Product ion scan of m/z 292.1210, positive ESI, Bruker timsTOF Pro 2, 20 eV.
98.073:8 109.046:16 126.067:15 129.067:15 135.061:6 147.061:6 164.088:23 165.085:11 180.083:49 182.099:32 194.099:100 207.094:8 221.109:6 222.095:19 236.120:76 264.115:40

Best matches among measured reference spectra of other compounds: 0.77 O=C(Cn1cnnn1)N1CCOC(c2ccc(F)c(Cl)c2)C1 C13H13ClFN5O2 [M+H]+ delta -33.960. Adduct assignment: [M+H]+. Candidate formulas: C15H18ClN3O (-0.4 ppm), C13H14FN5O2 (+2.0 ppm), C11H19FN3O3P (-3.7 ppm), C14H23Cl2NO (-6.7 ppm), C6H19F2N7S2 (+8.9 ppm); 28 CHNOPSFCl formulas within 10 ppm. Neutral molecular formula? C13H14FN5O2. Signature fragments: 109.046 = fluorobenzyl. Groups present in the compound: amide; benzene ring; morpholine; aryl fluoride. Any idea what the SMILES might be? O=C(Cn1cnnn1)N1CCOC(c2ccc(F)cc2)C1.
